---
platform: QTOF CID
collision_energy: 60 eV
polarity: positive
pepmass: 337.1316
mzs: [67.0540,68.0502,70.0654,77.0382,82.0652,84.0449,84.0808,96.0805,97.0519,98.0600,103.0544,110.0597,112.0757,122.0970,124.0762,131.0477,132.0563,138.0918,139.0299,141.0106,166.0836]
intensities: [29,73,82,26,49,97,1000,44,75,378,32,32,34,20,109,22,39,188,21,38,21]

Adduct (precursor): [M+H]+. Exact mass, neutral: 336.1241. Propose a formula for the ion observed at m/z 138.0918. C8H12NO+. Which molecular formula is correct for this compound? C17H21ClN2O3. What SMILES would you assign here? N1(C)CC(C(=O)N2CCC(Oc3ccccc3Cl)CC2)CC1=O.
